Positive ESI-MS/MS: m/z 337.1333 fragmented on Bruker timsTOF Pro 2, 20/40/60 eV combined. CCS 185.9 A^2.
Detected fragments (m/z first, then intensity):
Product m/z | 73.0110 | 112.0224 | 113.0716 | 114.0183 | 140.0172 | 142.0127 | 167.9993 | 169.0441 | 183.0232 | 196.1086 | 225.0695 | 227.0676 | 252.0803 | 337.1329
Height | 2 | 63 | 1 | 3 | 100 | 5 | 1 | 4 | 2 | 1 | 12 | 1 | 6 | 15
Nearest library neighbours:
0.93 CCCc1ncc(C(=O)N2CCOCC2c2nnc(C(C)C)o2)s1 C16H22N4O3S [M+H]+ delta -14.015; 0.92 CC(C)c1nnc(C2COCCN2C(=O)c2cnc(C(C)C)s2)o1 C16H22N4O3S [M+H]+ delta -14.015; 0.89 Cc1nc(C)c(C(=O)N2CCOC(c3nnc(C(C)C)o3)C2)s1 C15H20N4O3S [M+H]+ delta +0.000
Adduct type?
[M+H]+
Uncharged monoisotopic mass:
336.1256
Write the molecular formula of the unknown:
C15H20N4O3S
Fragment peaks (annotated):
225.0695 C10H13N2O2S+; 169.0441 C7H9N2OS+; 140.0172 C6H6NOS+; 112.0224 C5H6NS+
Sum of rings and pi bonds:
8
Structure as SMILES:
CCc1ncc(C(=O)N2CCOCC2c2nnc(C(C)C)o2)s1
